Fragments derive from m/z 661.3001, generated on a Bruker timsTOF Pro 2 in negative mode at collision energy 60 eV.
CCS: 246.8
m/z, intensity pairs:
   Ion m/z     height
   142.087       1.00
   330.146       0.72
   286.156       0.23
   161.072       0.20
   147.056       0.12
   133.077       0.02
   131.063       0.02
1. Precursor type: [2M-H]-
2. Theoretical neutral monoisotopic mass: 331.1532
3. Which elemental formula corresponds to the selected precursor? C34H41N6O8-
4. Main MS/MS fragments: 330.146 C17H20N3O4-, 286.156 C16H20N3O2-, 161.072 C9H9N2O-, 147.056 C8H7N2O-, 142.087 C7H12NO2-
5. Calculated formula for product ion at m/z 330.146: C17H20N3O4-
6. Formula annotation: C17H21N3O4
7. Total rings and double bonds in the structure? 9
8. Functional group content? carboxylic acid, amide, benzene ring, imidazole
9. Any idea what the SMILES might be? c1cccc2c1n(CC(=O)NC1(C(=O)O)CCCCC1)c(=O)n2C
